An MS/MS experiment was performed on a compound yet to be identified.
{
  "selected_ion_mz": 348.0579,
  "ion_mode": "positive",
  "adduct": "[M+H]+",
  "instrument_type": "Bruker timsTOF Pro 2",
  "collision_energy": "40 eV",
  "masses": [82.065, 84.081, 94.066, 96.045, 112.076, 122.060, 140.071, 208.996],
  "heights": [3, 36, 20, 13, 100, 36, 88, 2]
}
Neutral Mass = 347.0495
Precursor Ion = C16H15ClN3O2S+
Fragments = 112.076 C6H10NO+, 94.066 C6H8N+, 84.081 C5H10N+
Diagnostic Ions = 84.081 = tetrahydropyridinium (piperidine type)
Formula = C16H14ClN3O2S
Rdbe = 11
Groups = lactam, benzene ring, thiophene, aryl chloride
Smiles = CN1CCC(c2nc(-c3sc4ccccc4c3Cl)no2)CC1=O
Name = 4-[3-(3-chloro-1-benzothiophen-2-yl)-1,2,4-oxadiazol-5-yl]-1-methylpiperidin-2-one
